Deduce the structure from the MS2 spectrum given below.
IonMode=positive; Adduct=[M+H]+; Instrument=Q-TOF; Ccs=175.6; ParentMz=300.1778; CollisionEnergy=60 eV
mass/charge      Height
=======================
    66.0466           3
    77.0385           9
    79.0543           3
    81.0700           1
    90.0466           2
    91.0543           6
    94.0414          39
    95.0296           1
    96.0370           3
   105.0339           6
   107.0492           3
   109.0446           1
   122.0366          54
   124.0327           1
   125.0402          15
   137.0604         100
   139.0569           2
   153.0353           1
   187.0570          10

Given [M+H]+, one obtains M = 300.1778 - 1.0073 = 299.1705 Da.
17 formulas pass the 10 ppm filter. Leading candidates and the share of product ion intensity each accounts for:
C11H21N7O3 -0.2 ppm, 91%
C16H23F2NO2 +2.8 ppm, 100%
C11H24ClF2N5 +5.7 ppm, 92%
C15H25NO5 -9.2 ppm, 84%
C16H23F2NO2 (+2.8 ppm, RDBE 5) gives the best fit to the product ions.
Consistent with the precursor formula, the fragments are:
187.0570 C9H9F2O2+, loss of C7H15N
137.0604 C8H9O2+, loss of C8H15F2N
125.0402 C7H6FO+, loss of C9H18FNO
122.0366 C7H6O2+, loss of C9H18F2N
107.0492 C7H7O+, loss of C9H17F2NO; hydroxybenzyl
105.0339 C7H5O+, loss of C9H19F2NO
94.0414 C6H6O+, loss of C10H18F2NO
91.0543 C7H7+, loss of C9H17F2NO2; benzyl/tropylium
77.0385 C6H5+, loss of C10H19F2NO2; phenyl
Bond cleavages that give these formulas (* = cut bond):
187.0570 *Cc1ccc(OC)c(OC(F)F)c1
137.0604 *Cc1ccc(OC)c(O*)c1
122.0366 *Oc1cc(*)ccc1OC
107.0492 *c1ccc(OC)c(*)c1
The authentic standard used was (cyclohexylmethyl)({[3-(difluoromethoxy)-4-methoxyphenyl]methyl})amine, C16H23F2NO2, SMILES COc1ccc(CNCC2CCCCC2)cc1OC(F)F.
